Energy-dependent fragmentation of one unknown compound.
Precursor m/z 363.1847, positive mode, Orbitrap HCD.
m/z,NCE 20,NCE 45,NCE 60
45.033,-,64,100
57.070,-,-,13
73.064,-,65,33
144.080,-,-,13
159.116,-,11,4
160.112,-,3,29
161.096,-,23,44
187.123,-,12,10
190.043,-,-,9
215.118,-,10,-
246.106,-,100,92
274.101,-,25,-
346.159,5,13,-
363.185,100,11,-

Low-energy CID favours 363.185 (C18H27N4O2S+), whereas high-energy CID favours 45.033 (C2H5O+).
ADDUCT: [M+H]+
FORMULA: C18H26N4O2S
SMILES: COCCCn1c(SCC(N)=O)nnc1-c1ccc(C(C)(C)C)cc1
NAME: 2-[[5-(4-tert-butylphenyl)-4-(3-methoxypropyl)-1,2,4-triazol-3-yl]sulfanyl]acetamide
